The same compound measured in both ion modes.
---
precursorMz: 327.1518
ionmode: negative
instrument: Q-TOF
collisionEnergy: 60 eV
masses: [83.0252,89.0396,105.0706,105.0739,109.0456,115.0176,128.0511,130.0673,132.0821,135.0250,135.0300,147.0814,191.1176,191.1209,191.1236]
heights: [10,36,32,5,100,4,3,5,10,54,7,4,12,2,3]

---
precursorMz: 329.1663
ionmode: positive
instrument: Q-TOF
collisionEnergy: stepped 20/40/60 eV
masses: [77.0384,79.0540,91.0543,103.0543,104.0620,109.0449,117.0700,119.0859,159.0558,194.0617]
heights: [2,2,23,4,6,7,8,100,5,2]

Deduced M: 328.1591 from 327.1518 as [M-H]-, 328.1590 from 329.1663 as [M+H]+.
Empirical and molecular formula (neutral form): C19H21FN2O2. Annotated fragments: from the [M+H]+ precursor, 119.0859 C9H11+; 117.0700 C9H9+; 109.0449 C7H6F+; 104.0620 C8H8+; 91.0543 C7H7+. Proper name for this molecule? N-[(4-ethylphenyl)methyl]-2-[2-(3-fluorophenyl)acetamido]acetamide. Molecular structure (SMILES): CCc1ccc(CNC(=O)CNC(=O)Cc2cccc(F)c2)cc1.
